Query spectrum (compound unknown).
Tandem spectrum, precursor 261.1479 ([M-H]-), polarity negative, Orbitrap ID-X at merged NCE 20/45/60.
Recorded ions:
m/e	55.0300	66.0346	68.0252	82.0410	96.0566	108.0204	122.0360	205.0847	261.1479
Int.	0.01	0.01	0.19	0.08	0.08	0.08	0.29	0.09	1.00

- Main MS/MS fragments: 205.0847 C8H9N6O-, 122.0360 C5H4N3O-, 108.0204 C4H2N3O-, 96.0566 C4H6N3-, 68.0252 C2H2N3-
- Which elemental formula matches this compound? C12H18N6O
- Which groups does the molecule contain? amide, pyrazole
- Compound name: N-(1-tert-butyl-3-methyl-1H-pyrazol-5-yl)-2-(1H-1,2,4-triazol-1-yl)acetamide
- Compound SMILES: Cc1cc(NC(=O)Cn2cncn2)n(C(C)(C)C)n1
